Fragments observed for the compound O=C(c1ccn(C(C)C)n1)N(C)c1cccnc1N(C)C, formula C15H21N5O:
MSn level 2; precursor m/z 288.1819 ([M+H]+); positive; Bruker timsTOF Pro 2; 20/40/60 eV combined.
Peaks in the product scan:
- +++ (30-100%): 95.0247; 137.0722; 288.1822
- ++ (5-30%): 243.1250; 150.1034
- + (0-5%): 201.0779; 134.0723
